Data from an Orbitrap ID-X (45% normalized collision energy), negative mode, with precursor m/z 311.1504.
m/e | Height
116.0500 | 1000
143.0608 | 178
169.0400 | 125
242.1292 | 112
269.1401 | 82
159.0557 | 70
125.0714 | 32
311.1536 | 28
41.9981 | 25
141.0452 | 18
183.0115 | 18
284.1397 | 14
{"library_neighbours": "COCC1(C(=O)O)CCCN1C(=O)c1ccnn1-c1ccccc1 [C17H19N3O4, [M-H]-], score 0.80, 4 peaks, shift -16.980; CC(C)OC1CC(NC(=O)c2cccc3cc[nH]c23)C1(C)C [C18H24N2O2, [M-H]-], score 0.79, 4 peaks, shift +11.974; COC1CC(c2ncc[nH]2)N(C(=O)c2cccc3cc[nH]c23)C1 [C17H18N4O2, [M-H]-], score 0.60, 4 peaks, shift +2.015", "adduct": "[M-H]-", "formula": "C17H20N4O2", "fragments": "269.1401 C15H17N4O-, 242.1292 C14H16N3O-, 169.0400 C10H5N2O-, 143.0608 C9H7N2-, 116.0500 C8H6N-", "diagnostic_ions": "41.9981 = cyanate", "smiles": "CC(=O)N1CCC(NC(=O)c2ccccc2-c2cn[nH]c2)CC1"}
